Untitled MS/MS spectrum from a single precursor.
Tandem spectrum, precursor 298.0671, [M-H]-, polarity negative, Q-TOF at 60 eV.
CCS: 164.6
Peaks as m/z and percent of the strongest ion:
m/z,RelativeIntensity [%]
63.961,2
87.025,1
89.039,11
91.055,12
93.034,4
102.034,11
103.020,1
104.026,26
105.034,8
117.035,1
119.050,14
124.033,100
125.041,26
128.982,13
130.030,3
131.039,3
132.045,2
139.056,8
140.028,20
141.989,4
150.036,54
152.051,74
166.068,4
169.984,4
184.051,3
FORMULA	C12H14FN3O3S
SMILES	COc1ccc(S(=O)(=O)Nc2c[nH]nc2C)c(C)c1F
